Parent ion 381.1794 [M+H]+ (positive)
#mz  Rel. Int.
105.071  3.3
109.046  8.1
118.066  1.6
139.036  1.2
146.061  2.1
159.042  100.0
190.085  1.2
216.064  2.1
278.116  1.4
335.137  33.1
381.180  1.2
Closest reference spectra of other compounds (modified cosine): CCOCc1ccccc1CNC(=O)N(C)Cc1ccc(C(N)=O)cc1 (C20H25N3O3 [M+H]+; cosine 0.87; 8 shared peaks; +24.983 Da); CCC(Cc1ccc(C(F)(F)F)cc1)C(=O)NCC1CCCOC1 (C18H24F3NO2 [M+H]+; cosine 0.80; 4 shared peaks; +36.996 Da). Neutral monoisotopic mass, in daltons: 380.1712. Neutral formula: C20H23F3N2O2. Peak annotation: 335.137 C18H18F3N2O+, 159.042 C8H6F3+. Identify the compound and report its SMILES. CCOCc1ccccc1CNC(=O)N(C)Cc1ccc(C(F)(F)F)cc1. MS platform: Bruker timsTOF Pro 2. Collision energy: stepped 20/40/60 eV. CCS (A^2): 184.8.
